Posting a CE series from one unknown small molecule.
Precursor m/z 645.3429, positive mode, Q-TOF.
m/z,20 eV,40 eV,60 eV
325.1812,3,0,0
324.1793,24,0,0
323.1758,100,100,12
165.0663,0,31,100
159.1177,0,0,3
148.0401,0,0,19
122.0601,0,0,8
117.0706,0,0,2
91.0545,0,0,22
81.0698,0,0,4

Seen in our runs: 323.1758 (C20H23N2O2+) tops the low-energy scan, 165.0663 (C8H9N2O2+) tops the high-energy scan.
adduct	[2M+H]+
fragments	323.1758 C20H23N2O2+; 165.0663 C8H9N2O2+; 148.0401 C8H6NO2+; 91.0545 C7H7+
formula	C20H22N2O2
smiles	NC(=O)c1cccc(C(=O)NC2CCC(c3ccccc3)CC2)c1
name	N1-(4-phenylcyclohexyl)benzene-1,3-dicarboxamide
